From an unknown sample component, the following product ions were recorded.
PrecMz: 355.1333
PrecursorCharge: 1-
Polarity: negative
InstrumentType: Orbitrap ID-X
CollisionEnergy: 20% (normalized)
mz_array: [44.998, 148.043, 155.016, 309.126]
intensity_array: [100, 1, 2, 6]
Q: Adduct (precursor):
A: [M+HCOO]-
Q: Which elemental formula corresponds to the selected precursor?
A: C16H23N2O5S-
Q: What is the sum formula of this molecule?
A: C15H22N2O3S
Q: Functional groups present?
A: sulfone, urea, benzene ring
Q: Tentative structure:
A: CC(c1ccc(S(C)(=O)=O)cc1)N(C)C(=O)NC1CCC1
